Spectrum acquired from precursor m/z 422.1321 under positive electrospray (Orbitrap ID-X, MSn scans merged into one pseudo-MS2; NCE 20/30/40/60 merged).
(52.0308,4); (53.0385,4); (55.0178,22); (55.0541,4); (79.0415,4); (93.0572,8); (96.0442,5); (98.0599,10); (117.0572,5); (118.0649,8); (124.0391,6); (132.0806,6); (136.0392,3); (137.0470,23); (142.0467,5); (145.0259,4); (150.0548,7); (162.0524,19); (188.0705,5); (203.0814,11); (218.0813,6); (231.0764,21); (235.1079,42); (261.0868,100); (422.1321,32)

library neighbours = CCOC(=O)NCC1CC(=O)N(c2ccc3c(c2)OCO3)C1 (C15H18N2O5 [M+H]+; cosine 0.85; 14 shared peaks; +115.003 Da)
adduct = [M+H]+
neutral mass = 421.1249
candidate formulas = C18H20F5N3OS (+0.2 ppm), C20H18F3N3O4 (-0.3 ppm), C16H23ClF2N5O2P (+0.5 ppm), C20H22Cl2FN5 (+2.8 ppm), C19H23ClF3NO4 (-4.6 ppm); 102 CHNOPSFCl formulas within 5 ppm
formula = C20H18F3N3O4
fragments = 261.0868 C13H13N2O4+, 235.1079 C12H15N2O3+, 137.0470 C7H7NO2+
smiles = O=C(NCC1CC(=O)N(c2ccc3c(c2)OCO3)C1)Nc1cccc(C(F)(F)F)c1
